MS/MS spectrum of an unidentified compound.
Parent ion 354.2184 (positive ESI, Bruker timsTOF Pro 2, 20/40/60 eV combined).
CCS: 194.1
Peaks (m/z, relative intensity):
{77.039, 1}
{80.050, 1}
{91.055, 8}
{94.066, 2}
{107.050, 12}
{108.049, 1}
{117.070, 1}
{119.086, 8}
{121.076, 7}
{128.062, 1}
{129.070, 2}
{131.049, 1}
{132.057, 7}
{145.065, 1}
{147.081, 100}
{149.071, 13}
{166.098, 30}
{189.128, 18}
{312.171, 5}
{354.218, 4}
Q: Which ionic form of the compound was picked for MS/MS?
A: [M+H]+
Q: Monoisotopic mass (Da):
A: 353.2103
Q: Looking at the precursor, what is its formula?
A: C21H28N3O2+
Q: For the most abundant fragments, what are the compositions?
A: 189.128 C13H17O+, 166.098 C8H12N3O+, 149.071 C8H9N2O+, 147.081 C10H11O+, 107.050 C7H7O+
Q: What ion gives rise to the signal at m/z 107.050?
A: C7H7O+
Q: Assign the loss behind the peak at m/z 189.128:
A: C8H11N3O
Q: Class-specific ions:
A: 107.050 = hydroxybenzyl; 91.055 = benzyl/tropylium
Q: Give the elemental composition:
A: C21H27N3O2
Q: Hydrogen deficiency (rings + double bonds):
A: 10
Q: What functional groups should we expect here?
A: amide, benzene ring, pyrazole
Q: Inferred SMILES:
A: CC(C)Oc1ccc2c(c1)C(NC(=O)C1CC1c1cnn(C)c1)CCC2
